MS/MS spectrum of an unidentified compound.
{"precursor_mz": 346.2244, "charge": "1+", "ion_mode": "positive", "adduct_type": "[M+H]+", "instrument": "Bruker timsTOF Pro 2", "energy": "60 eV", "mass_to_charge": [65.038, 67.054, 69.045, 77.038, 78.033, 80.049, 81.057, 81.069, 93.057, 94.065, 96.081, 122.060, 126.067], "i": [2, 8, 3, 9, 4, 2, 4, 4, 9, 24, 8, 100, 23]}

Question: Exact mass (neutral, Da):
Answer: 345.2165
Question: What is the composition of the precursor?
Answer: C18H28N5O2+
Question: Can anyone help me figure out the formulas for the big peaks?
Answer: 126.067 C5H8N3O+, 122.060 C7H8NO+, 94.065 C6H8N+
Question: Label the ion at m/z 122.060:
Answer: C7H8NO+
Question: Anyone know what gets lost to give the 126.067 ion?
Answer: C13H20N2O
Question: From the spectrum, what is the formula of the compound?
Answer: C18H27N5O2
Question: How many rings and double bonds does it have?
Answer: 8
Question: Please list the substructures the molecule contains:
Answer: amide
Question: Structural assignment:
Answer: C(=O)(NC1CCCCC1Cc1nn(C)c(=O)n1C)c1c(C)ccn1C
